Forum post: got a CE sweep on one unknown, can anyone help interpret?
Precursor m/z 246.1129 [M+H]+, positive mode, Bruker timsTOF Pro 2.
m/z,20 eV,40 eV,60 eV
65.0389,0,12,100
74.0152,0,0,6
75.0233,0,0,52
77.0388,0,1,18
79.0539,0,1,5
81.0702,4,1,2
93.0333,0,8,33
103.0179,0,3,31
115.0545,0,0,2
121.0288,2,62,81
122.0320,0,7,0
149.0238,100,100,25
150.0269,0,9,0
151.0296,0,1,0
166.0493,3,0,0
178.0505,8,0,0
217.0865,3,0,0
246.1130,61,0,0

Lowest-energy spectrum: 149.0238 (C8H5O3+) on top. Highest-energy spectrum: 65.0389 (C5H5+) on top.
{"fragments": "149.0238 C8H5O3+; 121.0288 C7H5O2+; 103.0179 C7H3O+; 93.0333 C6H5O+; 77.0388 C6H5+; 75.0233 C6H3+; 65.0389 C5H5+", "formula": "C14H15NO3", "smiles": "C=C1CCN(C(=O)c2ccc(C(=O)O)cc2)CC1", "name": "4-(4-methylidenepiperidine-1-carbonyl)benzoic acid"}
